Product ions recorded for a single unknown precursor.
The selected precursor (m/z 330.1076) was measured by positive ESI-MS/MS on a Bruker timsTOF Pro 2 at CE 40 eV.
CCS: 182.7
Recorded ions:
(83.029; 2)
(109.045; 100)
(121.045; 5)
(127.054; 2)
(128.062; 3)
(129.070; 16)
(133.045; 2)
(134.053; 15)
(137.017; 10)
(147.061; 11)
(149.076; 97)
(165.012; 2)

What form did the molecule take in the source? [M+H]+
What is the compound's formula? C17H16FN3OS
What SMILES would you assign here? C(C(=O)NC(c1ccc(F)cc1)C1CC1)c1cn2ccsc2n1
